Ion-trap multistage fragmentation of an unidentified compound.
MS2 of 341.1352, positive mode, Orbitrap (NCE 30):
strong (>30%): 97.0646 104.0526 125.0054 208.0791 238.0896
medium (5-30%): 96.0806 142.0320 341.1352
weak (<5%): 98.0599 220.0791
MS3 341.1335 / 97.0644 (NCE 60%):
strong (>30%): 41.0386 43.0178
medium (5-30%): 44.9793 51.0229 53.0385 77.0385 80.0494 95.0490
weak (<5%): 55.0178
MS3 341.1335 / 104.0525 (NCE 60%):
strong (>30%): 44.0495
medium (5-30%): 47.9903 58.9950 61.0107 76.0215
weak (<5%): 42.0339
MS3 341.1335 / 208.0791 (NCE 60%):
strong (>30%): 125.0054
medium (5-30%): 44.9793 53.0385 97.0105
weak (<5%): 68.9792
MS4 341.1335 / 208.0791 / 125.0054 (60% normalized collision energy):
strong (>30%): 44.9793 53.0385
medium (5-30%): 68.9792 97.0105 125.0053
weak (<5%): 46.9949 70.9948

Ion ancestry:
C16H25N2O2S2+, minus C10H16N2OS2 gives C6H9O+
C16H25N2O2S2+, minus C12H15NO2S gives C4H10NS+
C16H25N2O2S2+, minus C5H11NOS gives C11H14NOS+, minus C5H9N gives C6H5OS+
1. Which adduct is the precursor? [M+H]+
2. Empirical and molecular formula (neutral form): C16H24N2O2S2
3. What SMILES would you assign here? Cc1csc(C(=O)NCC2(N3CCSCC3)CCOCC2)c1
